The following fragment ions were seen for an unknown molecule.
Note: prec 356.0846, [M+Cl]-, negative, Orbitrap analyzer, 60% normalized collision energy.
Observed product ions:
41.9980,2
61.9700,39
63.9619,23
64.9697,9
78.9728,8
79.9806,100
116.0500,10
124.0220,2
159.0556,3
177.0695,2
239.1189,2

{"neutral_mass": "321.1147", "precursor_ion": "C15H19ClN3O3S-", "formula": "C15H19N3O3S", "rdbe": "8", "smiles": "C(C1CCCN(C(=O)c2cc3ccccc3[nH]2)C1)S(N)(=O)=O"}
